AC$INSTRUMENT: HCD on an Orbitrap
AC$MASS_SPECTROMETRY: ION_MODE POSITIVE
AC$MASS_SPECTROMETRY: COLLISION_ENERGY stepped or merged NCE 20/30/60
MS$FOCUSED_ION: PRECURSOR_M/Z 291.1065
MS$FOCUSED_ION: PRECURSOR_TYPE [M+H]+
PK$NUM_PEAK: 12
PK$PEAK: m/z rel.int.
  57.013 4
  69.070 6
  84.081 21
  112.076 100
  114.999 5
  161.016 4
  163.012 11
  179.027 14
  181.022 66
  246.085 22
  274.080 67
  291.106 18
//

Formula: C11H13F3N4O2
Smiles: c1(C(F)(F)F)cc(C(=O)N2CCCC(C(N)=O)C2)n[nH]1
Name: 1-[3-(trifluoromethyl)-1H-pyrazole-5-carbonyl]piperidine-3-carboxamide
